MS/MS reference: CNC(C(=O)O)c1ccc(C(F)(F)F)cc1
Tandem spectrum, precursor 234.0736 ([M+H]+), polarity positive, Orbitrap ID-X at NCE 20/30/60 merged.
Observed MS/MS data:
42.034 12 C2H4N+
127.035 59 C7H5F2+
175.037 13 C8H6F3O+
188.068 100 C9H9F3N+
203.031 13 C9H6F3O2+
234.074 23 C10H11F3NO2+
